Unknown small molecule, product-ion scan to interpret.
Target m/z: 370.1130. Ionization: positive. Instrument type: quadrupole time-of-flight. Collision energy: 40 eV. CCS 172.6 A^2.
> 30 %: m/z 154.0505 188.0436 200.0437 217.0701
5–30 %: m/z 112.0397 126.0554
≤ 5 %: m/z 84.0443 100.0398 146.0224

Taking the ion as [M+H]+, the neutral mass is 370.1130 - 1.0073 = 369.1057 Da.
Accurate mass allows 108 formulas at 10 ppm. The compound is C15H14F3N5O3 (+2.3 ppm, 10 rings plus double bonds).
MS2 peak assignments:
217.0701 C8H8F3N4+, loss of C7H7NO3
200.0437 C8H5F3N3+, loss of C7H10N2O3
188.0436 C7H5F3N3+, loss of C8H10N2O3
154.0505 C7H8NO3+, loss of C8H7F3N4
126.0554 C6H8NO2+, loss of C9H7F3N4O
112.0397 C5H6NO2+, loss of C10H9F3N4O
Output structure O=C(CCN1C(=O)CCC1=O)NCc1nnc2ccc(C(F)(F)F)cn12, formula C15H14F3N5O3.
